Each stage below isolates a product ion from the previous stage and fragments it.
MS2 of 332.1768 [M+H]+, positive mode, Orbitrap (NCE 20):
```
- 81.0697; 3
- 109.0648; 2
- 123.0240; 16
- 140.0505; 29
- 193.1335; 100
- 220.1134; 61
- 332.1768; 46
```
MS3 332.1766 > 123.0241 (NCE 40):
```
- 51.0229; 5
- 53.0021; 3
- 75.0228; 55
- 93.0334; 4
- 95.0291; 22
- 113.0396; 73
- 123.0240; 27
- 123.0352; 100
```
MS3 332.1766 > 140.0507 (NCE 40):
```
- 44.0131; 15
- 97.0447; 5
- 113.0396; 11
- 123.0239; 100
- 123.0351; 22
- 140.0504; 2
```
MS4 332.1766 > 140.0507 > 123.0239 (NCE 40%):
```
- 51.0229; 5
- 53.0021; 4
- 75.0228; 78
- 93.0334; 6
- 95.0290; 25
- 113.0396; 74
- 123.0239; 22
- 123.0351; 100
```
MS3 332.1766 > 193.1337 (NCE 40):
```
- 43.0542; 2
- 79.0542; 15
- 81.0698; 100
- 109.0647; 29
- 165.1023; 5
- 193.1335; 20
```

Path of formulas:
C18H23FN3O2+ -(C11H19N3O)-> C7H4FO+
C18H23FN3O2+ -(C11H16N2O)-> C7H7FNO+ -(H3N)-> C7H4FO+
C18H23FN3O2+ -(C7H6FNO)-> C11H17N2O+
Q: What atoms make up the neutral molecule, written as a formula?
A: C18H22FN3O2
Q: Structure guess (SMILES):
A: CC(C)c1noc(C2(NC(=O)c3ccccc3F)CCCCC2)n1
Q: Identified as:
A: 2-FLUORO-N-{1-[3-(PROPAN-2-YL)-1,2,4-OXADIAZOL-5-YL]CYCLOHEXYL}BENZAMIDE
